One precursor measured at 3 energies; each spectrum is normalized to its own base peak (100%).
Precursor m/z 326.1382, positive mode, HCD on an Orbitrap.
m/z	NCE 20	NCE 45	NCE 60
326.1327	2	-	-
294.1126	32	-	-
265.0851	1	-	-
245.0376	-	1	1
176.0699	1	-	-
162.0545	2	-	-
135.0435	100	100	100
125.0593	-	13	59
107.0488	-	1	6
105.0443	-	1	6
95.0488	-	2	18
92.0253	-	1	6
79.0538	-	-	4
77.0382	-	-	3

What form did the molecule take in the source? [M+H]+. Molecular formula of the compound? C19H19NO4. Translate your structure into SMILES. COc1cccc(C(=O)NCC(OC)c2cc3ccccc3o2)c1. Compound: N-[2-(1-benzofuran-2-yl)-2-methoxyethyl]-3-methoxybenzamide.
